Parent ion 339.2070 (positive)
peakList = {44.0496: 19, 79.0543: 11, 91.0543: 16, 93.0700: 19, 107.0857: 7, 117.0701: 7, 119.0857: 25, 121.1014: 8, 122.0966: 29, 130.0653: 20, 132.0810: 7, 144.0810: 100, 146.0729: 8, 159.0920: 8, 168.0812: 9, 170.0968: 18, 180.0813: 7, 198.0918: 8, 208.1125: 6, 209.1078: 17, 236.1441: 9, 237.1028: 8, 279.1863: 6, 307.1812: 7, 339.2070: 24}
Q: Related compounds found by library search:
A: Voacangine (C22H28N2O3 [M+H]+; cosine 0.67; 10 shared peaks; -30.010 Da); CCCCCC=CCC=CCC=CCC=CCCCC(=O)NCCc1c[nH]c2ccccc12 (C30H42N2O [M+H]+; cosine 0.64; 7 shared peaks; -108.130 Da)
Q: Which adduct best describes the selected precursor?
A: [M+H]+
Q: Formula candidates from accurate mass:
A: C12H28FN6O2P (+0.5 ppm), C21H26N2O2 (+0.9 ppm), C16H26F4N2O (+4.7 ppm); 15 CHNOPSFCl formulas within 5 ppm
Q: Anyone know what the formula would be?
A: C21H26N2O2
Q: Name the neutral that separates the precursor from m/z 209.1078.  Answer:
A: C7H14O2
Q: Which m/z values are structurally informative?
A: 130.0653 = indolylmethyl (quinolinium)
Q: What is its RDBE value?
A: 10
Q: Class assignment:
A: Alkaloids and derivatives > Ibogan-type alkaloids
Q: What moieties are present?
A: ester; methoxy; tertiary amine; benzene ring; indole; piperidine
Q: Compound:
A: Coronaridine
Q: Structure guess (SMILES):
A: CCC1CC2CN3CCc4c([nH]c5ccccc45)C(C(=O)OC)(C2)C13
Q: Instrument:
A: Orbitrap ID-X
Q: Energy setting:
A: NCE 60%
